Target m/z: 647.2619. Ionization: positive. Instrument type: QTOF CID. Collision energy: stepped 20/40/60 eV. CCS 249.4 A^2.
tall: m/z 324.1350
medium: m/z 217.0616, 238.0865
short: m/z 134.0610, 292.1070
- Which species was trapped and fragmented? [2M+H]+
- Neutral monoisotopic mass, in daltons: 323.1270
- Molecular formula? C18H17N3O3
- SMILES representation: COCc1nnc(-c2cccc(C(=O)N(C)c3ccccc3)c2)o1
